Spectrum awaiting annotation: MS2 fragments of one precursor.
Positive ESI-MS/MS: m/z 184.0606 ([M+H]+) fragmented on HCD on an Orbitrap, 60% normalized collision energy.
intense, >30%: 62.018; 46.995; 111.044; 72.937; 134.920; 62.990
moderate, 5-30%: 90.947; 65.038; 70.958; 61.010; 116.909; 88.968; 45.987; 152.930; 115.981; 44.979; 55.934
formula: C8H9NO4
name: 3,5-Dihydroxyphenylglycine
smiles: NC(C(=O)O)c1cc(O)cc(O)c1
